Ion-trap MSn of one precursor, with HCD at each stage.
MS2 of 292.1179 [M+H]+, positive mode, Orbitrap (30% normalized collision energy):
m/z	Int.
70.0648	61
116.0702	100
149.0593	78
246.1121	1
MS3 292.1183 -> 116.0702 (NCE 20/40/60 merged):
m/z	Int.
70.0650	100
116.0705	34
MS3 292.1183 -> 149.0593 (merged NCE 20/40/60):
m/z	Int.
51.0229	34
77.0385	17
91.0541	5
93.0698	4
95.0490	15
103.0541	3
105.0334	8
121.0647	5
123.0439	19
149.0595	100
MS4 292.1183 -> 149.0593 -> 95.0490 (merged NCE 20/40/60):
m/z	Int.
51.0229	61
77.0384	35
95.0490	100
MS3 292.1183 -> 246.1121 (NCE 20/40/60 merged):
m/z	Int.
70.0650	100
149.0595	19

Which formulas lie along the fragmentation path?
C15H18NO5+ -(C10H8O3)-> C5H10NO2+
C15H18NO5+ -(C6H9NO3)-> C9H9O2+ -(C3H2O)-> C6H7O+
C15H18NO5+ -(CH2O2)-> C14H16NO3+
{"formula": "C15H17NO5", "smiles": "O=C(O)C1CCCN1C(=O)Cc1ccc2c(c1)OCCO2"}
